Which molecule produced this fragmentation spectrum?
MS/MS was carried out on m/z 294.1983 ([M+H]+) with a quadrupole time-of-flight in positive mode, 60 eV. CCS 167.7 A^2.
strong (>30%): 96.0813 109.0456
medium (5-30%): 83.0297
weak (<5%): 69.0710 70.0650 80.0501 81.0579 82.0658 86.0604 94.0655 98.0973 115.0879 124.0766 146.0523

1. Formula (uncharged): C16H24FN3O
2. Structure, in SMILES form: CN(C)C(=O)CN1CCC(NCc2ccccc2F)CC1
3. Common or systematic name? 2-(4-{[(2-fluorophenyl)methyl]amino}piperidin-1-yl)-N,N-dimethylacetamide
